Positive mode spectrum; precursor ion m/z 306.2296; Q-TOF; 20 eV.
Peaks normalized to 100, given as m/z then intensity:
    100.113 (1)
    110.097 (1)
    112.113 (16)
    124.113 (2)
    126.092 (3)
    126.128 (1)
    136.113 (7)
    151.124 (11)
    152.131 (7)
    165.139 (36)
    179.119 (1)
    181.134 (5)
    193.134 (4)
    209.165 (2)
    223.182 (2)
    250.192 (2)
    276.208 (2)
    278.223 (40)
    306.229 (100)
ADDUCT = [M+H]+
FORMULA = C16H27N5O
SMILES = CC1CCN(Cc2cn(CC(=O)NCC3CCC3)nn2)CC1
